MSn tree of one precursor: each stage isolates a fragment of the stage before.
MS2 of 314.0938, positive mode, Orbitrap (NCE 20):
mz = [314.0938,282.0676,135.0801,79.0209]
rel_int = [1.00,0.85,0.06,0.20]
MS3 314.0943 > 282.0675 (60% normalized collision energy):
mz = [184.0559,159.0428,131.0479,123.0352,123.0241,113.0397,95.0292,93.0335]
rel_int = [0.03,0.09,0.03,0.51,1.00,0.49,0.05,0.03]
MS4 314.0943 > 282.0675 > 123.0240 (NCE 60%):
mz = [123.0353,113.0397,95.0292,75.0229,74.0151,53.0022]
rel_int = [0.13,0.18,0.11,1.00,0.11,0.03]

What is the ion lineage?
C16H13FN3O3+ -(CH4O)-> C15H9FN3O2+ -(C8H5N3O)-> C7H4FO+
Adduct	[M+H]+
Formula	C16H12FN3O3
Class	Benzenoids > Benzene and substituted derivatives > Benzophenones
Smiles	COC(=O)Nc1nc2ccc(C(=O)c3ccc(F)cc3)cc2[nH]1
Name	Flubendazole
